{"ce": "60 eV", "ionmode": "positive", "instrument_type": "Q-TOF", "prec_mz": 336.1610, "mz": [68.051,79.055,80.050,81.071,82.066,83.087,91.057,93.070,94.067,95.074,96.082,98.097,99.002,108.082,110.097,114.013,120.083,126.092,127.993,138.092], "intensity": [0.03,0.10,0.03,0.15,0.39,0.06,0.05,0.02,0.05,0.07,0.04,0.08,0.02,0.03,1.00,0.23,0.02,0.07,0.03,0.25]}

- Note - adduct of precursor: [M+H]+
- Deduce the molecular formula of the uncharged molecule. C14H21N7OS
- Annotated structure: C1CCCC(Cn2nc(C)nc2C)N1CC(=O)Nc1nncs1
